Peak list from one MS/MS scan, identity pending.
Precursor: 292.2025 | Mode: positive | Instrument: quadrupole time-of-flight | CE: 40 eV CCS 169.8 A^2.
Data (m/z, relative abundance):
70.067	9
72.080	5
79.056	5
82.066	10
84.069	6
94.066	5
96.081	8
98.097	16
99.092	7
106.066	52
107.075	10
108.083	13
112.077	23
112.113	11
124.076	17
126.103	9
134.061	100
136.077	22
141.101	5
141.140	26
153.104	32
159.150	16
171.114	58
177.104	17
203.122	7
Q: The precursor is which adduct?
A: [M+H]+
Q: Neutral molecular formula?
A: C16H25N3O2
Q: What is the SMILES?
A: CCC(O)CN1CCN(C(=O)Cc2ccc(C)nc2)CC1
